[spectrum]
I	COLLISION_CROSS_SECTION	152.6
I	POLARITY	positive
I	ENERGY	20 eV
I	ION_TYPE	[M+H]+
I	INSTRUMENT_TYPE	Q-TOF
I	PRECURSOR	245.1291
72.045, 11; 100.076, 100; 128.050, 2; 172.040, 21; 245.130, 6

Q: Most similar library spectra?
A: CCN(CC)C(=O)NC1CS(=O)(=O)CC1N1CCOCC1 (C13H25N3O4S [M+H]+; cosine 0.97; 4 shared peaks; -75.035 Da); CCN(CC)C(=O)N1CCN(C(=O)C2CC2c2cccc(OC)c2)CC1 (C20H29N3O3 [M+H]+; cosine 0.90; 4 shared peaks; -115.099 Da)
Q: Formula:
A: C14H16N2O2
Q: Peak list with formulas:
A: 172.040 C10H6NO2+; 100.076 C5H10NO+; 72.045 C3H6NO+
Q: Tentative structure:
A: CCN(CC)C(=O)Oc1cccc2cccnc12
